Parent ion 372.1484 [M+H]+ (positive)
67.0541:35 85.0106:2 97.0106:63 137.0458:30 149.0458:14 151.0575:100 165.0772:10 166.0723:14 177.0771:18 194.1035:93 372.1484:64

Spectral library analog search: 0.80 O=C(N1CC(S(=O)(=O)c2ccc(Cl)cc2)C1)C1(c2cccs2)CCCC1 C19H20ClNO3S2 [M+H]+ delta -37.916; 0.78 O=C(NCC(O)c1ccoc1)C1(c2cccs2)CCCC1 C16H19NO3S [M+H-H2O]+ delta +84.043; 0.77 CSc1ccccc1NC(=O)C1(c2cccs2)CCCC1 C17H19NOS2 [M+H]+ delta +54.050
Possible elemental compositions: C13H22ClN9S (+1.0 ppm), C18H21N5O2S (-1.3 ppm), C18H27ClNO3P (-1.6 ppm); 37 CHNOPSFCl formulas within 5 ppm
Molecular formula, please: C18H21N5O2S
Calculate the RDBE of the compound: 11
Functional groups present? amide; thiophene
Enter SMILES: CCOc1nccn2c(CNC(=O)C3(c4cccs4)CCCC3)nnc12
Instrument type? Orbitrap ID-X
Energy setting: stepped or merged NCE 20/30/60
